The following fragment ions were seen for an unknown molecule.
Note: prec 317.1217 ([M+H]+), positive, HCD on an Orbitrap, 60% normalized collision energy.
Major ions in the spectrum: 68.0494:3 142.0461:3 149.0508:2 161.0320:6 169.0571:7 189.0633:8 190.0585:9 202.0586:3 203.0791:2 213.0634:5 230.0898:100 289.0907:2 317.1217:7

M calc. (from [M+H]+): 317.1217 - 1.0073 = 316.1144 Da
Elemental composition C13H15F3N4O2 (-0.9 ppm, RDBE 7), picked from 27 formulas within 5 ppm.
Fragment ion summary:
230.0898 C10H11F3N3+, loss of C3H5NO2
213.0634 C10H8F3N2+, loss of C3H8N2O2
190.0585 C7H7F3N3+, loss of C6H9NO2
189.0633 C8H8F3N2+, loss of C5H8N2O2
169.0571 C8H7F2N2+, loss of C5H9FN2O2
161.0320 C6H4F3N2+, loss of C7H12N2O2
Q: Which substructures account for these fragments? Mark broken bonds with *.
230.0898 *C1CCN(c2cc(C(F)(F)F)nc(C)n2)C1
161.0320 *c1cc(C(F)(F)F)nc(C)n1
Conclusion: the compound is Cc1nc(N2CCC(N3CCOC3=O)C2)cc(C(F)(F)F)n1, formula C13H15F3N4O2.
